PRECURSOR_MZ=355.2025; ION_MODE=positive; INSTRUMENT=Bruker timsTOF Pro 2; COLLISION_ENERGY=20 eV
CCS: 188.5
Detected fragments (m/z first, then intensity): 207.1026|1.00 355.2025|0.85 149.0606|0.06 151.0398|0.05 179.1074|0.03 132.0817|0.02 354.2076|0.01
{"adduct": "[M+H]+", "neutral_mass": "354.1943", "candidate_formulas": "C21H26N2O3 (+2.5 ppm), C16H27ClN6O (+4.9 ppm), C10H26N8O6 (-6.5 ppm), C26H26O (-8.9 ppm), C19H25F3N2O (+9.4 ppm); 43 CHNOPSFCl formulas within 10 ppm", "formula": "C21H26N2O3", "fragments": "207.1026 C12H15O3+; 151.0398 C8H7O3+; 149.0606 C9H9O2+", "smiles": "C(Oc1cc(OC)ccc1C(=O)NCC1(c2ccccn2)CC1)C(C)C"}
